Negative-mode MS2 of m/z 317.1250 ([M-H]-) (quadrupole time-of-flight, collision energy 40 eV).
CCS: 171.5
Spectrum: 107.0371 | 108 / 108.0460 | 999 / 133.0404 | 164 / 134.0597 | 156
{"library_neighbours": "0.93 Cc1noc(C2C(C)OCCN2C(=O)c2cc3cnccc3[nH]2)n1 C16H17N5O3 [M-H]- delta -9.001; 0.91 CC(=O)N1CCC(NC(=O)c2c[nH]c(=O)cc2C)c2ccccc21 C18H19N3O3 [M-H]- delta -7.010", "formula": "C15H18N4O4", "precursor_ion": "C15H17N4O4-", "fragments": "134.0597 C8H8NO-, 133.0404 C7H5N2O-, 108.0460 C6H6NO-", "smiles": "Cc1nc(O)ccc1C(=O)NC1COCC1Oc1cnn(C)c1", "name": "6-hydroxy-2-methyl-N-[(3S,4S)-4-[(1-methyl-1H-pyrazol-4-yl)oxy]oxolan-3-yl]pyridine-3-carboxamide"}
